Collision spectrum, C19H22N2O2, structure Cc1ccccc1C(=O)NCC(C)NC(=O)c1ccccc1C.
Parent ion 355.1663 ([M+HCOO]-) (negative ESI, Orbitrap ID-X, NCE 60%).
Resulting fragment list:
134.0604 ... 46, 44.9977 ... 100, 41.9980 ... 54 CNO-
